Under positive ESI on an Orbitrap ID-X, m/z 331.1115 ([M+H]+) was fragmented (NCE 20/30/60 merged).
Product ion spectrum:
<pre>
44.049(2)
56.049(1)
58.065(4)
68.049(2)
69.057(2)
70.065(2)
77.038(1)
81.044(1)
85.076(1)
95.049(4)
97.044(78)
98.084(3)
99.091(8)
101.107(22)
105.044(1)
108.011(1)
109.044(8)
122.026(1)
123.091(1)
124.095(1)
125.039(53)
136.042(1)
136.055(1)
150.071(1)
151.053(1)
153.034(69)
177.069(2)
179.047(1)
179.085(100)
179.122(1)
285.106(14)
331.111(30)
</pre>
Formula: C14H19FN2O4S
Smiles: CS(=O)(=O)N1CCCN(C(C(=O)O)c2ccc(F)cc2)CC1
